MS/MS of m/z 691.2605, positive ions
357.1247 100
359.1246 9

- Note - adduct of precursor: [2M+Na]+
- Neutral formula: C17H22N2O3S
- Interpreted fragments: 357.1247 C17H22N2NaO3S+
- MS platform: Bruker timsTOF Pro 2
- Energy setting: 40 eV
- CCS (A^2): 257.3
